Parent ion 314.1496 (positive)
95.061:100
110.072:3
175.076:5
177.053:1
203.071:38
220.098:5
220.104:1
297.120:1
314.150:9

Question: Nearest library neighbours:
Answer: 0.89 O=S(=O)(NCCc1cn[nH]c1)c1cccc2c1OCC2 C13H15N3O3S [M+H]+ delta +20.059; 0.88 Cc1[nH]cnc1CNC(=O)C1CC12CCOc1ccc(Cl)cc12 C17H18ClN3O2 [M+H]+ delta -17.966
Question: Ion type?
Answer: [M+H]+
Question: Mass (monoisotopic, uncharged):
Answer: 313.1426
Question: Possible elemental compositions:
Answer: C17H19N3O3 (-1.0 ppm), C12H28ClN3S2 (+3.2 ppm), C10H25ClN5O2P (-3.6 ppm), C10H24FN5OS2 (+5.4 ppm), C14H29Cl2NS (+8.1 ppm); 35 CHNOPSFCl formulas within 10 ppm
Question: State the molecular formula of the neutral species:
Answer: C17H19N3O3
Question: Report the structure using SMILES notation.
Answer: CCOc1ccc2c(c1)C=C(C(=O)NC(C)c1cn[nH]c1)CO2
Question: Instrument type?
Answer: Bruker timsTOF Pro 2
Question: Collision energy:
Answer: 20 eV
Question: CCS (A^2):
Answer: 193.0
